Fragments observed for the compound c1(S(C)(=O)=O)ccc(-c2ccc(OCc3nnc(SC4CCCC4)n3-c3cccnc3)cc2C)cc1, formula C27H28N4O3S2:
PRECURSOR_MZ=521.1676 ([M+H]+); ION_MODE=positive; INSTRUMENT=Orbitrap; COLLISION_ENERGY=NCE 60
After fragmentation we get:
high (above 30% of base peak): 133.0635 150.0121 191.0387 [C8H7N4S+]
mid (5-30%): 123.0012 151.0199 192.0466
low (below 5%): 132.0557 184.0885 [C13H12O+]
